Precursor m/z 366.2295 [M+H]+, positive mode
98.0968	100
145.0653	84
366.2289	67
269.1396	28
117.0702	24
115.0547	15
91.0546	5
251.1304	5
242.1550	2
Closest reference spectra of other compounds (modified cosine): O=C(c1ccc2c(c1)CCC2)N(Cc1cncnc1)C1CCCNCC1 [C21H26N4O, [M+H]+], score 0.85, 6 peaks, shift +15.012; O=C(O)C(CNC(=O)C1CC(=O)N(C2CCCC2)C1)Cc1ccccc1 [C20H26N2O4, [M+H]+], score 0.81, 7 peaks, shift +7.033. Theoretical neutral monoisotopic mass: 365.2216. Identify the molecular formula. C21H27N5O. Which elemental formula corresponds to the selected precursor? C21H28N5O+. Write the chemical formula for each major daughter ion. 269.1396 C15H17N4O+, 145.0653 C10H9O+, 98.0968 C6H12N+. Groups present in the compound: amide; secondary amine; benzene ring; pyrimidine. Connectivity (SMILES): Nc1ccnc(CN(C(=O)c2ccc3c(c2)CCC3)C2CCCNCC2)n1. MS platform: Bruker timsTOF Pro 2. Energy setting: stepped 20/40/60 eV. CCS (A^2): 193.5.
